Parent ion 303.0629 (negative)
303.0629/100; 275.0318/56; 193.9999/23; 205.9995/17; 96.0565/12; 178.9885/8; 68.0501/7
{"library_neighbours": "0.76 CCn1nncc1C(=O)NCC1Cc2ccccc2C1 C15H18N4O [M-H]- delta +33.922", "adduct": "[M-H]-", "neutral_mass": "304.0703", "formula": "C12H12ClF3N4", "groups": "aniline nitrogen; benzene ring; trifluoromethyl; aryl chloride", "smiles": "CCn1nncc1CNc1ccc(Cl)c(C(F)(F)F)c1", "name": "4-chloro-N-[(1-ethyl-1H-1,2,3-triazol-5-yl)methyl]-3-(trifluoromethyl)aniline", "instrument": "Bruker timsTOF Pro 2", "collision_energy": "stepped 20/40/60 eV", "ccs": "161.7"}
